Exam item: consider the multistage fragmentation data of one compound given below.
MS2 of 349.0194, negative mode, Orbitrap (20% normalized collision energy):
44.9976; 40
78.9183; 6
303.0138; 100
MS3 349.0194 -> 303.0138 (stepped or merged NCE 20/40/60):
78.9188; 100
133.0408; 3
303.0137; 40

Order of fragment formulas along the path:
C15H14BrN2O3- -(CH2O2)-> C14H12BrN2O-
How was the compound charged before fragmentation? [M+HCOO]-. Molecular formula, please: C14H13BrN2O. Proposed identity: 3-bromo-4-methyl-N-(3-pyridinylmethyl)benzamide. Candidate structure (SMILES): Cc1ccc(C(=O)NCc2cccnc2)cc1Br.
